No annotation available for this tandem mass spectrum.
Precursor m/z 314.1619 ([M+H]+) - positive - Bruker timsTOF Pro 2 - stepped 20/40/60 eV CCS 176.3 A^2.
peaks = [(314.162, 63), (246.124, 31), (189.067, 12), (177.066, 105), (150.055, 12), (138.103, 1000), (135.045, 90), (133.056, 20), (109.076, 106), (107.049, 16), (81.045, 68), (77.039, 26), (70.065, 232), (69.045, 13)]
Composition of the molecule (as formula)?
C16H19N5O2
Structure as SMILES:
COc1ccc(-c2nnc(CNC(C)Cn3cccn3)o2)cc1
